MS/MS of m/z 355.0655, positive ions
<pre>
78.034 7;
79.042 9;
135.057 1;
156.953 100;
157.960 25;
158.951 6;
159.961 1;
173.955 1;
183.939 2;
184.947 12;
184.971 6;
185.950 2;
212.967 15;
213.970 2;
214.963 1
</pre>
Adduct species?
[M+H]+
Exact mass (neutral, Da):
354.0579
Empirical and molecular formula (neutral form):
C15H19BrN2O3
Major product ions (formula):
212.967 C7H6BrN2O+, 184.947 C6H4BrNO+, 156.953 C5H4BrN+
What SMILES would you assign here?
O=C(NCC(C(=O)O)C1CCCCC1)c1ccncc1Br
Which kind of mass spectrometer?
Bruker timsTOF Pro 2
Collision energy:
60 eV
CCS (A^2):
180.6
